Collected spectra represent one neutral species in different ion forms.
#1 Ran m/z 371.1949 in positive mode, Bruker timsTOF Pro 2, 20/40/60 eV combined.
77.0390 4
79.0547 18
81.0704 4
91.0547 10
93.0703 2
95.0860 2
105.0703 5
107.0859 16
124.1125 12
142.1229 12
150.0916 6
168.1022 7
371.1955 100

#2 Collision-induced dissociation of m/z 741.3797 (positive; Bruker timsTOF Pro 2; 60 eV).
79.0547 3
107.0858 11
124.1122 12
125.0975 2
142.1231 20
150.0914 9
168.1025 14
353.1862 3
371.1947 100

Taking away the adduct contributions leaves 370.1876 from 371.1949 as [M+H]+; 370.1862 from 741.3797 as [2M+H]+.
1. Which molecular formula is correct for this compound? C19H25F3N2O2
2. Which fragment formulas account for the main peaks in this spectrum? from the [2M+H]+ precursor, 371.1947 C19H26F3N2O2+; 168.1025 C9H14NO2+; 142.1231 C8H16NO+; 124.1122 C8H14N+; 107.0858 C8H11+
3. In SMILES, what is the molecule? O=C(NCC(Cc1ccccc1)C(F)(F)F)N1CC2CCC1C(CO)C2
